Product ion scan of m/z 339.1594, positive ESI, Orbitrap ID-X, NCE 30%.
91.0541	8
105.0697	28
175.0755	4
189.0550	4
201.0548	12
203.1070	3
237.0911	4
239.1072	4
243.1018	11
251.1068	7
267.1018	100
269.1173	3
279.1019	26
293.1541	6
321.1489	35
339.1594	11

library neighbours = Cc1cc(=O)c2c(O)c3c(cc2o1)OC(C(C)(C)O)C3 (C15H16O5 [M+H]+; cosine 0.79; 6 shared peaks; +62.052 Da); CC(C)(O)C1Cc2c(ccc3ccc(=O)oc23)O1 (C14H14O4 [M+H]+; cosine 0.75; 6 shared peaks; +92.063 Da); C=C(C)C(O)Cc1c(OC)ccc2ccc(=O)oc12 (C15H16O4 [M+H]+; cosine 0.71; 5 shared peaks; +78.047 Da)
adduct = [M+H-H2O]+
neutral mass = 356.1624
candidate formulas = C13H26ClFN4O4 (+0.1 ppm), C21H24O5 (+0.9 ppm), C14H30ClN2O4P (-1.4 ppm), C16H24F4O4 (+4.5 ppm), C22H25FOS (+4.7 ppm); 30 CHNOPSFCl formulas within 5 ppm
formula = C21H24O5
fragments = 321.1489 C21H21O3+; 279.1019 C18H15O3+; 267.1018 C17H15O3+; 201.0548 C12H9O3+; 105.0697 C8H9+
class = Stilbenes
smiles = COc1cc(CCc2ccccc2)c(C(=O)O)c2c1CC(C(C)(C)O)O2
